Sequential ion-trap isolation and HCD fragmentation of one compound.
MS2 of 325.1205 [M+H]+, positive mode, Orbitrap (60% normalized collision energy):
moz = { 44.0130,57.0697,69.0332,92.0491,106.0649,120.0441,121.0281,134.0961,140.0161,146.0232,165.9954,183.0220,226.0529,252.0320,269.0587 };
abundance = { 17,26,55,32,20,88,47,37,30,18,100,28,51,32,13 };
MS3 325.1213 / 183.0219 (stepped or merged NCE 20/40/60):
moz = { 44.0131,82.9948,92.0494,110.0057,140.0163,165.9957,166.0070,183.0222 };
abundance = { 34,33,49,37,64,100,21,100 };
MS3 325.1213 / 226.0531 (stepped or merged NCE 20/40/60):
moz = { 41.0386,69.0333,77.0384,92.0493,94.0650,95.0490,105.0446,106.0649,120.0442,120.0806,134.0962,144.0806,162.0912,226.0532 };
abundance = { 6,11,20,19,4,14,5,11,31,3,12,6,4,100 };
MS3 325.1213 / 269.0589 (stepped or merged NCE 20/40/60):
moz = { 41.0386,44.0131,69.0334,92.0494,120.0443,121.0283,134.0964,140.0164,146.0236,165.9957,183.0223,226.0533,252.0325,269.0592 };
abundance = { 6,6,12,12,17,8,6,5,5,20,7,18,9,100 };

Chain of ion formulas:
C15H21N2O4S+, minus C8H14O2 gives C7H7N2O2S+
C15H21N2O4S+, minus C5H9NO gives C10H12NO3S+
C15H21N2O4S+, minus C4H8 gives C11H13N2O4S+
{"formula": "C15H20N2O4S", "smiles": "CC1CS(=O)(=O)N(c2ccc(C(=O)NC(C)(C)C)cc2)C1=O"}
